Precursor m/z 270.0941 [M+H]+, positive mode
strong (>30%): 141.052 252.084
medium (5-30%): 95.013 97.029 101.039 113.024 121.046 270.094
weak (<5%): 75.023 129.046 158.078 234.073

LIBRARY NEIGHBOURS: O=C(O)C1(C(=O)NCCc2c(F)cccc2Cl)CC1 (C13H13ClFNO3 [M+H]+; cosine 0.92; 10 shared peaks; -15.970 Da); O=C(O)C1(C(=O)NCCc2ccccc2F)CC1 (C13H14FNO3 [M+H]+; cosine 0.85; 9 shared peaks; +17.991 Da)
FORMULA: C13H13F2NO3
NEUTRAL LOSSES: H2O (water) to 252.084; H4O2 (two waters) to 234.073
SMILES: C(=O)(O)C1(C(=O)NCCc2c(F)cccc2F)CC1
INSTRUMENT: Bruker timsTOF Pro 2
COLLISION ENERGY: stepped 20/40/60 eV
CCS: 154.5
